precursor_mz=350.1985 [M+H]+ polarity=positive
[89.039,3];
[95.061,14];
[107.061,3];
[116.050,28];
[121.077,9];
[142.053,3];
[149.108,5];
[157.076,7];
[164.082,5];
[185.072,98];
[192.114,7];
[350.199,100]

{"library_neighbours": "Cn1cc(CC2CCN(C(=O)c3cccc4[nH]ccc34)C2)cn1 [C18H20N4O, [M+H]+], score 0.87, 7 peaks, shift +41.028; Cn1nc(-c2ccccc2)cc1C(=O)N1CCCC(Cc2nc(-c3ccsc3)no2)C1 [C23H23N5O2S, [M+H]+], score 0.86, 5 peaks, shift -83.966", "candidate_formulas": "C14H28ClF4N3 (+1.2 ppm), C9H26ClF2N9O (-1.3 ppm), C20H23N5O (+2.8 ppm); 27 CHNOPSFCl formulas within 10 ppm", "formula": "C20H23N5O", "fragments": "185.072 C11H9N2O+, 157.076 C10H9N2+, 121.077 C7H9N2+, 116.050 C8H6N+, 95.061 C5H7N2+", "smiles": "Cn1nc(-c2ccccc2)cc1C(=O)N1CCC(c2ccnn2C)CC1", "instrument": "Bruker timsTOF Pro 2", "collision_energy": "20/40/60 eV combined", "ccs": "196.2"}
